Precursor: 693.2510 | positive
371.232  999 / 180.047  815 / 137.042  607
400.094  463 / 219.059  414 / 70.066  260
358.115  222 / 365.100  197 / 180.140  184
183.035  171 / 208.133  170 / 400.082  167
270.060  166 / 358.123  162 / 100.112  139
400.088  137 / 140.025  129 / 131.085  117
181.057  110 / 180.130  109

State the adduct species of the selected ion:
[2M+Na]+
Mass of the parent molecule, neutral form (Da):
335.1304
Formula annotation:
C16H21N3O3S
Major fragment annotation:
100.112 C6H14N+, 70.066 C4H8N+
Candidate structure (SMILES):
CC(NS(=O)(=O)c1cccc(C#N)c1)C(=O)N1CCCCC1C
Name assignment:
3-cyano-N-[1-(2-methylpiperidin-1-yl)-1-oxopropan-2-yl]benzene-1-sulfonamide
MS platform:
Bruker timsTOF Pro 2
Energy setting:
60 eV
CCS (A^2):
260.8
